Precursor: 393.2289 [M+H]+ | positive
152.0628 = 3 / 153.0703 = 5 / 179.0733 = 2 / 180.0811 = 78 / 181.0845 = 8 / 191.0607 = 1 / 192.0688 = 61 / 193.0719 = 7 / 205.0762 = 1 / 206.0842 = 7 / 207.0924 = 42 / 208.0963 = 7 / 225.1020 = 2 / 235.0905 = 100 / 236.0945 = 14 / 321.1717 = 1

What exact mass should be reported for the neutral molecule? 392.2212. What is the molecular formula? C23H28N4O2. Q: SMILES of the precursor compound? Cc1cccc(-n2cnc3cc(C(=O)N4CCN(C(C)(C)CO)CC4)ccc32)c1. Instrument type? Bruker timsTOF Pro 2. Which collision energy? 60 eV. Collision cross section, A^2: 210.1.
